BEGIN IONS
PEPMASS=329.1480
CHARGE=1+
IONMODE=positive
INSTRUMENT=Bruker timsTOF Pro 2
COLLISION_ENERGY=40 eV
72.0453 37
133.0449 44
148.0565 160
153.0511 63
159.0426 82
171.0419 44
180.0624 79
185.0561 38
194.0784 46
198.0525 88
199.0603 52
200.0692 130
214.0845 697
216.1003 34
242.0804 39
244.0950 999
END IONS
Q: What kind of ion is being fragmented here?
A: [M+H]+
Q: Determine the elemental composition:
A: C16H19F3N2O2
Q: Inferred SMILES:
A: O=C(CN1CCOC(c2ccccc2C(F)(F)F)C1)NC1CC1
